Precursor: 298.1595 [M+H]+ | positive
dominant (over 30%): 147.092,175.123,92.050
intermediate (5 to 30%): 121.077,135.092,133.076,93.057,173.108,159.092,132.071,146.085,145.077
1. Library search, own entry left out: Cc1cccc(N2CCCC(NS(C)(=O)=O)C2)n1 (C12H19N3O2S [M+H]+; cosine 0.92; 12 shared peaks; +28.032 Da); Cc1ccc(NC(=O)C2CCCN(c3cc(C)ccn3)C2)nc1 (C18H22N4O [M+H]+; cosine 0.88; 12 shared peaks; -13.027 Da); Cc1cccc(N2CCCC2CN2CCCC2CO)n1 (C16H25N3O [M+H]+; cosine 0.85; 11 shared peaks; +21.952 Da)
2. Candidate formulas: C22H19N (+1.6 ppm), C19H20FNO (-2.3 ppm), C14H23N3O2S (+3.8 ppm), C19H23NS (-9.7 ppm); 23 CHNOPSFCl formulas within 10 ppm
3. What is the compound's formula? C14H23N3O2S
4. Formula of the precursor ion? C14H24N3O2S+
5. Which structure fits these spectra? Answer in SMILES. Cc1ccnc(N2CCCC(CN(C)S(C)(=O)=O)C2)c1
6. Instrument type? Bruker timsTOF Pro 2
7. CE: 60 eV
8. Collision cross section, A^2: 166.2
